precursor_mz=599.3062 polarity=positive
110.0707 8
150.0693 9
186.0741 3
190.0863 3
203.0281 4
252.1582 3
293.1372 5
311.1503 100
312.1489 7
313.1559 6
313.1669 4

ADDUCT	[2M+Na]+
FORMULA	C15H20N4O2
GROUPS	amide; pyrazole
SMILES	Cc1cc(CNC(=O)c2cc(C3CCCCC3)n[nH]2)on1
INSTRUMENT	Bruker timsTOF Pro 2
COLLISION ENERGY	60 eV
CCS	243.8
